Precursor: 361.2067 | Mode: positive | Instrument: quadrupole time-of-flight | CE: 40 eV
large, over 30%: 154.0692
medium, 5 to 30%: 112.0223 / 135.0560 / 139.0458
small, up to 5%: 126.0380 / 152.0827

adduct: [M+H]+
formula: C19H28N4OS
smiles: CCC(C)(NC(=O)c1cc(C2CC2)n(C(C)(C)C)n1)c1nc(C)cs1
name: 1-tert-butyl-5-cyclopropyl-N-[2-(4-methyl-1,3-thiazol-2-yl)butan-2-yl]-1H-pyrazole-3-carboxamide
